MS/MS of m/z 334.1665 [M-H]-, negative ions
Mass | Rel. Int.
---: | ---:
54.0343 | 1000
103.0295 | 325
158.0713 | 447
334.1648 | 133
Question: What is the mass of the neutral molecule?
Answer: 335.1746
Question: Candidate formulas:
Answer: C11H22F5N5O (-2.0 ppm), C19H21N5O (-2.5 ppm), C11H23ClFN9 (-3.3 ppm), C16H30FNOS2 (-4.5 ppm); 13 CHNOPSFCl formulas within 5 ppm
Question: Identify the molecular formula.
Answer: C19H21N5O
Question: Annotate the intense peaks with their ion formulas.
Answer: 158.0713 C9H8N3-
Question: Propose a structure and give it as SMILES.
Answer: CN(C)c1cccc(C(=O)NCc2cc(-c3cccnc3)nn2C)c1
Question: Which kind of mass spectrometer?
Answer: Orbitrap ID-X
Question: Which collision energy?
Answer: 45% (normalized)
